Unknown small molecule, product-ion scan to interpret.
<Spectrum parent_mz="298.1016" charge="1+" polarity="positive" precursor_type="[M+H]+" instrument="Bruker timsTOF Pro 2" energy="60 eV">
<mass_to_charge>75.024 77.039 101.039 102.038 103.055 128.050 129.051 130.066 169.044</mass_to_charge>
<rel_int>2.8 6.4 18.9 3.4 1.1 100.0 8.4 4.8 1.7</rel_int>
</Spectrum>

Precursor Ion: C16H16N3OS+
Diagnostic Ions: 77.039 = phenyl
Formula: C16H15N3OS
Smiles: CCc1nc(NC(=O)c2ccc3ccccc3n2)sc1C
Name: N-(4-ethyl-5-methyl-1,3-thiazol-2-yl)quinoline-2-carboxamide
